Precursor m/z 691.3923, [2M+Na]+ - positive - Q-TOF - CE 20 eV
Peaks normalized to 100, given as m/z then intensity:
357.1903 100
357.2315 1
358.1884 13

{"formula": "C17H26N4O3", "fragments": "357.1903 C17H26N4NaO3+"}
